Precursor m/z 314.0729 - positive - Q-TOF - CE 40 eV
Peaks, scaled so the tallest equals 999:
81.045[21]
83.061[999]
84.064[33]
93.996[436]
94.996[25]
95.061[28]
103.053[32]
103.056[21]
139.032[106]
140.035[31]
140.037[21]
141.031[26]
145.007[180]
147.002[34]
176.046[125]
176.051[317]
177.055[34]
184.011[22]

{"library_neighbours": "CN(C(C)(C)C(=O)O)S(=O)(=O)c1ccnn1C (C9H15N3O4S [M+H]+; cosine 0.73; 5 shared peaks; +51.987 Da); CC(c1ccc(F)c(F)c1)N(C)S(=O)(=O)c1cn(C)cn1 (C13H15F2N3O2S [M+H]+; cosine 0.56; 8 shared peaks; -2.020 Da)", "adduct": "[M+H]+", "candidate_formulas": "C7H15ClF3N3O5 (+1.2 ppm), C13H16ClN3O2S (+1.4 ppm), C12H16N3O3PS (+2.0 ppm), C7H11F3N7O2P (-2.5 ppm), C19H11N3S (-5.6 ppm); 62 CHNOPSFCl formulas within 10 ppm", "formula": "C13H16ClN3O2S", "precursor_ion": "C13H17ClN3O2S+", "fragments": "145.007 C4H5N2O2S+; 103.053 C8H7+; 93.996 CH4NO2S+; 83.061 C4H7N2+", "smiles": "CC(c1ccc(Cl)cc1)N(C)S(=O)(=O)c1cnn(C)c1"}
